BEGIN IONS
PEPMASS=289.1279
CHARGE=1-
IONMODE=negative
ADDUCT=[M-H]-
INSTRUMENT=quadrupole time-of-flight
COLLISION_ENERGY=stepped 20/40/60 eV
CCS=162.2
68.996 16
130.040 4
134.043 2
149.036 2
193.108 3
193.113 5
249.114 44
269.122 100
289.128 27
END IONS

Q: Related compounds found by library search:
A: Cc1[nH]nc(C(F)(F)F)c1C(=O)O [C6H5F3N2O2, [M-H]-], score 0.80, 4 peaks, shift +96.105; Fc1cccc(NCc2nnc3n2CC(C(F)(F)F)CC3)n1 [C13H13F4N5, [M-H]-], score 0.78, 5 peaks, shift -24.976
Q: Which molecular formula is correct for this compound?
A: C12H17F3N4O
Q: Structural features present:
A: amide, trifluoromethyl
Q: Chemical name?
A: 2-methyl-N-{[6-(trifluoromethyl)-5H,6H,7H,8H-[1,2,4]triazolo[4,3-a]pyridin-3-yl]methyl}propanamide
Q: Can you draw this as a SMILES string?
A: CC(C)C(=O)NCc1nnc2n1CC(C(F)(F)F)CC2
